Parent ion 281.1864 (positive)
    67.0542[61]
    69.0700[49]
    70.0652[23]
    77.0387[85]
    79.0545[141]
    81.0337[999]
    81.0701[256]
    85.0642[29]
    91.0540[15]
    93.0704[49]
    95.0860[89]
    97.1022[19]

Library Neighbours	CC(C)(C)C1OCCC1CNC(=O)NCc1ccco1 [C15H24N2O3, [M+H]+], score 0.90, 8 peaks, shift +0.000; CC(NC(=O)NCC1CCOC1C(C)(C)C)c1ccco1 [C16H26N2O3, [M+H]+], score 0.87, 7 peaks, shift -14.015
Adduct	[M+H]+
Formula	C15H24N2O3
Fragments	95.0860 C7H11+, 93.0704 C7H9+, 81.0701 C6H9+, 81.0337 C5H5O+, 79.0545 C6H7+, 69.0700 C5H9+, 67.0542 C5H7+
Smiles	CC(C)(C)C1OCCC1CNC(=O)NCc1ccoc1
Instrument	Bruker timsTOF Pro 2
Collision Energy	60 eV
Ccs	165.9
